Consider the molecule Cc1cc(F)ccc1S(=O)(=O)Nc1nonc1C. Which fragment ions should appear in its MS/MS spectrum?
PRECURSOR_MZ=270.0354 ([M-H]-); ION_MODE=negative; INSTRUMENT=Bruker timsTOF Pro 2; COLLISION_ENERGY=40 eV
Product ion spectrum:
- BIG PEAKS: 109.0465 [C7H6F-] / 173.0082 [C7H6FO2S-]
- MID-SIZE PEAKS: 189.0027
- SMALL PEAKS: 89.0401 [C7H5-] / 213.0145
Collision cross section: 152.0
